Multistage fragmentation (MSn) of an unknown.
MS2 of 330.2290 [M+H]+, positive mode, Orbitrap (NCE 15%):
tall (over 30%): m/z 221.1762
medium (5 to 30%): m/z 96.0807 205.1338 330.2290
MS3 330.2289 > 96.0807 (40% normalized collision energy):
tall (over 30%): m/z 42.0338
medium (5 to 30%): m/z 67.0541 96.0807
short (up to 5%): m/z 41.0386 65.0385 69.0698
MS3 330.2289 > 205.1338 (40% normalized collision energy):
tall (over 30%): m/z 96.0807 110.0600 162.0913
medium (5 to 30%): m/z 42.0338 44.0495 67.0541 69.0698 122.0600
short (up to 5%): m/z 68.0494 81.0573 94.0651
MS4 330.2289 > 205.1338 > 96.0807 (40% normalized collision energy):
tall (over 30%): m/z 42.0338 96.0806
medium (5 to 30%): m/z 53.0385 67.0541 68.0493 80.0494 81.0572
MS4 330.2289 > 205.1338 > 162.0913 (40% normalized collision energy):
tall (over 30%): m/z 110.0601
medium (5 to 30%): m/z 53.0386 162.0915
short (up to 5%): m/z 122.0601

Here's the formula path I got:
C18H28N5O+ -(C12H18N4O)-> C6H10N+
C18H28N5O+ -(C6H11N3)-> C12H17N2O+ -(C6H7NO)-> C6H10N+
C18H28N5O+ -(C6H11N3)-> C12H17N2O+ -(C2H5N)-> C10H12NO+
What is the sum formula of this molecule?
C18H27N5O
Give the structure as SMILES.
Cc1cccnc1OC1CCN(Cc2nnc(C(C)C)n2C)CC1
